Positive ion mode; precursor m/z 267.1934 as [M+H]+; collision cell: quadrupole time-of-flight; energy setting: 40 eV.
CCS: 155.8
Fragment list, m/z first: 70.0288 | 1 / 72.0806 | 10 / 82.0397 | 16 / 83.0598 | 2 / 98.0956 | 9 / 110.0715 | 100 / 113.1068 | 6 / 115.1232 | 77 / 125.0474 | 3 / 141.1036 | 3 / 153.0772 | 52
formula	C12H22N6O
smiles	CCn1cnnc1CNC(=O)N1CCN(C)CC1C
